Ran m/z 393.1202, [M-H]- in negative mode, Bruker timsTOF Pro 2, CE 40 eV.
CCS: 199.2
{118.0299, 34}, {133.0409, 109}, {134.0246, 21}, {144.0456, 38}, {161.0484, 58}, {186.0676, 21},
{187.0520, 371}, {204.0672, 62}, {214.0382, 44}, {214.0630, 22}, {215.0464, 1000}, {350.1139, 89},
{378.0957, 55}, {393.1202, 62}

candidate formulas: C20H18N4O5 (-0.6 ppm), C12H22N6O7S (+1.0 ppm), C19H24FN2O2PS (-1.4 ppm), C13H21ClF2N8S (+2.1 ppm); 165 CHNOPSFCl formulas within 10 ppm
formula: C20H18N4O5
fragments: 350.1139 C19H16N3O4-; 215.0464 C11H7N2O3-; 204.0672 C11H10NO3-; 187.0520 C10H7N2O2-; 133.0409 C7H5N2O-
smiles: COc1ccc(N2CC(C(=O)Nc3ccc(-c4noc(=O)[nH]4)cc3)CC2=O)cc1
